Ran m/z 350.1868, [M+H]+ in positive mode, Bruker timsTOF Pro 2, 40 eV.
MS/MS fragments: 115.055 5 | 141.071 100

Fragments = 141.071 C11H9+
Formula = C21H23N3O2
Groups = carboxylic acid, tertiary amine, benzene ring, pyrrolidine, pyrazole
Smiles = Cc1c(C2CN(Cc3cccc4ccccc34)CC2C(=O)O)cnn1C
Name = (3R,4S)-4-(1,5-dimethyl-1H-pyrazol-4-yl)-1-[(naphthalen-1-yl)methyl]pyrrolidine-3-carboxylic acid
